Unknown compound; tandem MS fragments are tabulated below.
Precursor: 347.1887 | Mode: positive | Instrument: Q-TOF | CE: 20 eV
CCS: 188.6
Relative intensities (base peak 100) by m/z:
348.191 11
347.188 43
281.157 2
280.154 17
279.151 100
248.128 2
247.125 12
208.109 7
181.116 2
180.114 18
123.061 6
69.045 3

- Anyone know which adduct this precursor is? [M+H]+
- Best-fit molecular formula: C18H23FN4O2
- Give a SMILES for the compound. Fc1cc(CNC(=O)CN2CC(OC)CC2c2ncc[nH]2)ccc1C
